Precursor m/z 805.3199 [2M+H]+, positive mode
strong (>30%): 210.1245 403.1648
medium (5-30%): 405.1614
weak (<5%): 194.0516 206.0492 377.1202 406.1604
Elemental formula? C19H23ClN6O2. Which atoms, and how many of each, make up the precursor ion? C38H47Cl2N12O4+. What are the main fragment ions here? 210.1245 C10H16N3O2+. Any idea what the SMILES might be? Cn1c(CN2CCC(C3(C)NC(=O)NC3=O)CC2)nnc1-c1ccc(Cl)cc1. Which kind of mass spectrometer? Bruker timsTOF Pro 2. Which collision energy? stepped 20/40/60 eV. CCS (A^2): 278.0.
